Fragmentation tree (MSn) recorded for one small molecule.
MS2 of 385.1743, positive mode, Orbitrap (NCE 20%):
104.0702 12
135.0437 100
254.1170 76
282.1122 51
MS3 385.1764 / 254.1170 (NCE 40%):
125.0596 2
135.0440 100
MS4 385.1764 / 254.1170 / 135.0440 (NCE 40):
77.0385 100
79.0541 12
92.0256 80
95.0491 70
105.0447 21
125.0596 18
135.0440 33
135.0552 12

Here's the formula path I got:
C21H25N2O5+, minus C5H9NO3 gives C16H16NO2+, minus C8H9N gives C8H7O2+
adduct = [M+H]+
formula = C21H24N2O5
smiles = COC(=O)CCNC(=O)C(Cc1ccccc1)NC(=O)c1ccc(OC)cc1
